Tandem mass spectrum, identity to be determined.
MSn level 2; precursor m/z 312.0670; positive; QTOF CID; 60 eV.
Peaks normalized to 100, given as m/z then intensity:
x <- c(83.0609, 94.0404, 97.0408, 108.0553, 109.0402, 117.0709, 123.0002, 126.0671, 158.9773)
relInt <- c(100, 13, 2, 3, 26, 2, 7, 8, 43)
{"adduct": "[M+H]+", "formula": "C14H15Cl2N3O", "smiles": "c1(C(C)(C)NC(=O)c2ccnn2C)ccc(Cl)c(Cl)c1", "name": "N-[2-(3,4-dichlorophenyl)propan-2-yl]-1-methyl-1H-pyrazole-5-carboxamide"}
